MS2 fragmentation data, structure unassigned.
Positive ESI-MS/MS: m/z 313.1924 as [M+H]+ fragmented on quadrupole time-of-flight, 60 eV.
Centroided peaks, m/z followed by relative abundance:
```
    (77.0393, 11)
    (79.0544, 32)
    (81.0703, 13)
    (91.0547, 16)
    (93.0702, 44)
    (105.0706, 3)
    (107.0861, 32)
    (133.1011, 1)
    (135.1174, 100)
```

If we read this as [M+H]+, the neutral should be 313.1924 - 1.0073 = 312.1851 Da.
Elemental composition C19H24N2O2 (+4.3 ppm, RDBE 9), picked from 25 formulas within 10 ppm.
Peak-by-peak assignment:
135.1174 C10H15+, loss of C9H10N2O2
107.0861 C8H11+, loss of C11H14N2O2
93.0702 C7H9+, loss of C12H16N2O2
81.0703 C6H9+, loss of C13H16N2O2
79.0544 C6H7+, loss of C13H18N2O2
Final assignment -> N-(adamantan-1-yl)-N-(2-cyanoethyl)-5-methylfuran-3-carboxamide, C19H24N2O2, Cc1cc(C(=O)N(CCC#N)C23CC4CC(CC(C4)C2)C3)co1
